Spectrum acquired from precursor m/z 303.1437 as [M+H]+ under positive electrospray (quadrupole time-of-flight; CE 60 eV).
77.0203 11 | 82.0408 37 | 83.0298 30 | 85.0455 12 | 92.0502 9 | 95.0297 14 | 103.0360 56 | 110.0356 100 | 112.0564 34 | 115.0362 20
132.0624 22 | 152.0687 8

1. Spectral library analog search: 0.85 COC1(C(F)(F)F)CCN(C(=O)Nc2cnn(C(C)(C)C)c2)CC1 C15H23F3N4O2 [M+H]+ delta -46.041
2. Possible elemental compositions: C11H22F3N2O2P (-2.2 ppm), C13H17F3N4O (+3.2 ppm), C13H20F2N4S (-4.1 ppm), C11H22N6S2 (+5.6 ppm), C9H24Cl2N6O (-8.1 ppm); 33 CHNOPSFCl formulas within 10 ppm
3. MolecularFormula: C13H17F3N4O
4. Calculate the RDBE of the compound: 6
5. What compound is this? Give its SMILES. CC(C)n1nccc1NC(=O)N1CC2CC2(C(F)(F)F)C1
